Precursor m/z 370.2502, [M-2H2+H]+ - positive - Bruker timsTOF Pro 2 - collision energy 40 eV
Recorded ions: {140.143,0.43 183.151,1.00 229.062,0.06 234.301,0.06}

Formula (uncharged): C22H35N3O2. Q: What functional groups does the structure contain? methoxy, tertiary amine, urea, benzene ring, piperidine. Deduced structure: COc1ccc2c(c1)CCCC2CNC(=O)NC1CCN(CC(C)C)CC1.
